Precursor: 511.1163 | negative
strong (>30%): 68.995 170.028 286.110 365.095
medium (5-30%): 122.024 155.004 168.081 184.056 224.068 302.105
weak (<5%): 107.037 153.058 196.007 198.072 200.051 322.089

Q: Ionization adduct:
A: [M+HCOO]-
Q: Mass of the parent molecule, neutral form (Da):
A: 466.1174
Q: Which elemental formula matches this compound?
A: C22H21F3N2O4S
Q: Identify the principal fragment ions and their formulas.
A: 224.068 C12H9F3N-; 170.028 C7H8NO2S-; 68.995 CF3-
Q: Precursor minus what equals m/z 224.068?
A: C11H13NO6S
Q: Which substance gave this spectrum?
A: Esaxerenone
Q: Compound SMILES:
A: c1cc(S(C)(=O)=O)ccc1NC(=O)c1cn(CCO)c(-c2ccccc2C(F)(F)F)c1C
Q: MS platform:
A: Orbitrap ID-X
Q: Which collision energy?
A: NCE 60
